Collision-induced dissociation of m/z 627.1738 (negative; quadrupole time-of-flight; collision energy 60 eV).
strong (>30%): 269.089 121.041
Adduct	[2M-H]-
Neutral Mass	314.0903
Formula	C16H14N2O5
Groups	carboxylic acid; amide; benzene ring; pyridine
Smiles	O=C(NCc1ccc2c(c1)OCCO2)c1ccc(C(=O)O)nc1
